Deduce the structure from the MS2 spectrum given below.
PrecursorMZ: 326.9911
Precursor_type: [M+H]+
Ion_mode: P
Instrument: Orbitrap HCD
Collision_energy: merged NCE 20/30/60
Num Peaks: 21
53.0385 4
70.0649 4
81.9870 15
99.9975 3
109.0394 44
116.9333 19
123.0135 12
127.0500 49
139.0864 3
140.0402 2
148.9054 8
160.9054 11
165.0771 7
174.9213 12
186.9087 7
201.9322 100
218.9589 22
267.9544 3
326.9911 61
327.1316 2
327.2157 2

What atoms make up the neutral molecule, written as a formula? C11H11BrN4OS. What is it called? N'-[1-(5-bromo-2-thienyl)ethylidene]-3-methyl-1H-pyrazole-5-carbohydrazide. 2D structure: CC(=NNC(=O)c1cc(C)[nH]n1)c1ccc(Br)s1.
